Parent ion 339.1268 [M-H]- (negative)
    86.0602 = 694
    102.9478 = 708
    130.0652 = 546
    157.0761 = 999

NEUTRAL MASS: 340.1342
FORMULA: C20H21ClN2O
RDBE: 11
SMILES: CC(C)C(=O)NCC(c1ccccc1Cl)c1c[nH]c2ccccc12
INSTRUMENT: Orbitrap ID-X
COLLISION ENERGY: 60% (normalized)
